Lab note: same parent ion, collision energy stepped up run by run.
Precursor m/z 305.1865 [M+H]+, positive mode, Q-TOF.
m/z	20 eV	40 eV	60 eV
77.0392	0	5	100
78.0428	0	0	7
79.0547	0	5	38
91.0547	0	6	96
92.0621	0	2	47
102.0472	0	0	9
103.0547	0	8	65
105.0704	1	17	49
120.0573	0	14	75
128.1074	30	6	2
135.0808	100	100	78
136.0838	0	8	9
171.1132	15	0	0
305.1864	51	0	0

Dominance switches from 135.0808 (C9H11O+) to 77.0392 (C6H5+) across the collision energy range.
1. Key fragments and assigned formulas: 171.1132 C8H15N2O2+; 135.0808 C9H11O+; 128.1074 C7H14NO+; 120.0573 C8H8O+; 105.0704 C8H9+; 103.0547 C8H7+; 92.0621 C7H8+; 91.0547 C7H7+
2. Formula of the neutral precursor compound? C17H24N2O3
3. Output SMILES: COc1cc(CNC(=O)N2CCOCC2C2CC2)ccc1C
